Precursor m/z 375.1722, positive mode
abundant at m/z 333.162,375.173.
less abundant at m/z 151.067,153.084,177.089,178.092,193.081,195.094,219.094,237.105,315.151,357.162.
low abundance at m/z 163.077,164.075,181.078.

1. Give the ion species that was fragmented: [M+H]+
2. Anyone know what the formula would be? C20H23FN2O4
3. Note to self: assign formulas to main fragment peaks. 333.162 C18H22FN2O3+; 315.151 C18H20FN2O2+; 237.105 C12H14FN2O2+; 219.094 C12H12FN2O+; 195.094 C10H12FN2O+; 178.092 C10H11FN2+; 153.084 C8H10FN2+; 151.067 C8H8FN2+
4. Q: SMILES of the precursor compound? CCOc1ccc(OCC(O)CN2CCC(=O)Nc3cc(F)ccc32)cc1
5. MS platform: Bruker timsTOF Pro 2
6. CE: 20 eV
7. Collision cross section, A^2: 189.8
